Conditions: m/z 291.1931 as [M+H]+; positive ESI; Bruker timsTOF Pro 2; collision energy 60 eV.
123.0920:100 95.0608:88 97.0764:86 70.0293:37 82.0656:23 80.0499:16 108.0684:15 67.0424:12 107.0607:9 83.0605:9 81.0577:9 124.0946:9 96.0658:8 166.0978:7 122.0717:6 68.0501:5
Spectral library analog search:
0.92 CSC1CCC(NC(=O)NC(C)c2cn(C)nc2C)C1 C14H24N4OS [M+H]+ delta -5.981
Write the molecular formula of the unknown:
C14H22N6O
Degree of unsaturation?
7
What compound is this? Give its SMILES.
Cc1nn(C)cc1C(C)NC(=O)N(C)Cc1cnn(C)c1
Chemical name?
1-[1-(1,3-dimethyl-1H-pyrazol-4-yl)ethyl]-3-methyl-3-[(1-methyl-1H-pyrazol-4-yl)methyl]urea
